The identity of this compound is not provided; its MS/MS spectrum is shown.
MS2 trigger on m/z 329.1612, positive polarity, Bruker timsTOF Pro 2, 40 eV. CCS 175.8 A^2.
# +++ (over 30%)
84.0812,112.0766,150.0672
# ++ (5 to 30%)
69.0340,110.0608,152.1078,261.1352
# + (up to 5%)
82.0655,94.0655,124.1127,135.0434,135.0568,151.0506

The [M+H]+ assignment implies a neutral mass of 329.1612 - 1.0073 = 328.1539 Da.
Elemental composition C17H20N4O3 (+1.2 ppm, RDBE 10), picked from 46 formulas within 10 ppm.
My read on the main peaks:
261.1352 C13H17N4O2+, loss of C4H4O
152.1078 C9H14NO+, loss of C8H7N3O2
150.0672 C7H8N3O+, loss of C10H13NO2
112.0766 C6H10NO+, loss of C11H11N3O2
110.0608 C6H8NO+, loss of C11H13N3O2
84.0812 C5H10N+, loss of C12H11N3O3; tetrahydropyridinium (piperidine type)
69.0340 C4H5O+, loss of C13H16N4O2
Rough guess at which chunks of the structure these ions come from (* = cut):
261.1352 *N1CCCC(c2nc(-c3ccc(OC)nc3)no2)C1
152.1078 *C1CCCN(C(=O)C2CC2)C1
150.0672 *c1noc(C2CCCN(*)C2)n1
110.0608 *c1ccc(OC)nc1
The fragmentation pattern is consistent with COc1ccc(-c2noc(C3CCCN(C(=O)C4CC4)C3)n2)cn1, formula C17H20N4O3.
A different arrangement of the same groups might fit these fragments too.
